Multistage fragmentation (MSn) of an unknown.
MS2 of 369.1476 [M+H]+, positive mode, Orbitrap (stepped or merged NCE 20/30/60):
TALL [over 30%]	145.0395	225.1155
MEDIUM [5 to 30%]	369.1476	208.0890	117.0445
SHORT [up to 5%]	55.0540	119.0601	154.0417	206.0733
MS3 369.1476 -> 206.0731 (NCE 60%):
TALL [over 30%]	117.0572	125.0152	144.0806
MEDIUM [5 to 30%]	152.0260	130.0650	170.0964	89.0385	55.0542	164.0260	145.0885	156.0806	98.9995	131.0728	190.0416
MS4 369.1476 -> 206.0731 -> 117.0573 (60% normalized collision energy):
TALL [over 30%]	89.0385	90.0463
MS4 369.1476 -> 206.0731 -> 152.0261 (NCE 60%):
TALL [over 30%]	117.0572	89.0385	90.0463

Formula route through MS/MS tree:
C20H22ClN4O+ -(C8H9N3O)-> C12H13ClN+ -(C4H6Cl)-> C8H7N+
C20H22ClN4O+ -(C8H9N3O)-> C12H13ClN+ -(C4H6)-> C8H7ClN+
{"formula": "C20H21ClN4O", "smiles": "Cc1ccc(Cl)cc1N1CCC(CNC(=O)c2c[nH]c3ncccc23)C1"}
